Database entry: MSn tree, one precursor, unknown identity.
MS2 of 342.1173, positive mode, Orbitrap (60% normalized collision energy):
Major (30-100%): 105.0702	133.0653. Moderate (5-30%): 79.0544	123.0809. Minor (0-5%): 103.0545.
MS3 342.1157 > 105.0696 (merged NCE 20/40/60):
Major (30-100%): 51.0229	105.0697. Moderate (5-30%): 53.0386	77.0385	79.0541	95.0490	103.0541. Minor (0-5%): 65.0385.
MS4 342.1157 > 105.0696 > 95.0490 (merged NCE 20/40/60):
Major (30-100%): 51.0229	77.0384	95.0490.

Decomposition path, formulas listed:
C19H20NO3S+ -(C11H11NO3S)-> C8H9+
adduct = [M+H]+
formula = C19H19NO3S
smiles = Cc1ccc(C(=O)NCC(O)c2cc(-c3ccco3)cs2)c(C)c1
